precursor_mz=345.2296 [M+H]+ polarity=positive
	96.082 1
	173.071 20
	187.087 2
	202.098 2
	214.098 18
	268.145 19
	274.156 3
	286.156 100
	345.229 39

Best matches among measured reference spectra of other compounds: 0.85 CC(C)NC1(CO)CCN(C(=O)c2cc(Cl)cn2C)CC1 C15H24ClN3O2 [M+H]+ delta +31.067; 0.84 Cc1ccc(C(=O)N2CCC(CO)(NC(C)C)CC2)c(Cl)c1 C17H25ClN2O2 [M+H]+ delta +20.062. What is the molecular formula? C19H28N4O2. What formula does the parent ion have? C19H29N4O2+. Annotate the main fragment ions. 286.156 C16H20N3O2+, 268.145 C16H18N3O+, 173.071 C10H9N2O+. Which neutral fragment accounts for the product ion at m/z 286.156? C3H9N. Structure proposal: CC(C)NC1(CO)CCN(C(=O)c2cc(C#N)cc(N(C)C)c2)CC1. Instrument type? Bruker timsTOF Pro 2. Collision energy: 20 eV. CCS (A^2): 188.6.
